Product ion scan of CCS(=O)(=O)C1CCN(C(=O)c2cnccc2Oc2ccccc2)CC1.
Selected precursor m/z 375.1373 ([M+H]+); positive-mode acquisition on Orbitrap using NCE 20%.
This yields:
[198.0550, 9](C12H8NO2+) [281.1288, 8](C17H17N2O2+) [375.1370, 100](C19H23N2O4S+)
